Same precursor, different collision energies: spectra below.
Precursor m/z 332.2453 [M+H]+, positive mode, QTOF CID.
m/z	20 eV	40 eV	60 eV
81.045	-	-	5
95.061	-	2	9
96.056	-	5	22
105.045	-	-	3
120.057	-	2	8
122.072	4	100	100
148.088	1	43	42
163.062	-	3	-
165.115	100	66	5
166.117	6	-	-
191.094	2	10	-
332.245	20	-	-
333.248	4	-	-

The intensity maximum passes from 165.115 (C8H13N4+) at low energy to 122.072 (C6H8N3+) at high energy.
1. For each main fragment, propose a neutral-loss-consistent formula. 165.115 C8H13N4+, 148.088 C8H10N3+, 122.072 C6H8N3+, 96.056 C4H6N3+
2. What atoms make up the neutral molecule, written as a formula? C18H29N5O
3. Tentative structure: CCCC1CCC(NC(=O)N2CCN(c3cccnn3)CC2)CC1
